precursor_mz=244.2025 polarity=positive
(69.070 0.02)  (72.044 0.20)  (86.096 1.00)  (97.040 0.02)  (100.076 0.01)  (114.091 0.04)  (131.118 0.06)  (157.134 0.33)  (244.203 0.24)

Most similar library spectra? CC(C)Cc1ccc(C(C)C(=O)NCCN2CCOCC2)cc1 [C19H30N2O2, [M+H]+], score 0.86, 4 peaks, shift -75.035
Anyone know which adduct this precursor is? [M+H]+
Give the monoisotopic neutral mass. 243.1947
Formula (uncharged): C12H25N3O2
Main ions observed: 157.134 C8H17N2O+, 131.118 C6H15N2O+, 114.091 C6H12NO+, 86.096 C5H12N+, 72.044 C3H6NO+
Which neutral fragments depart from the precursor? C4H9NO (morpholine) to 157.134
RDB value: 2
Proposed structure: CCC(C)C(N)C(=O)NCCN1CCOCC1
Instrument: Orbitrap ID-X
Collision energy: NCE 30%
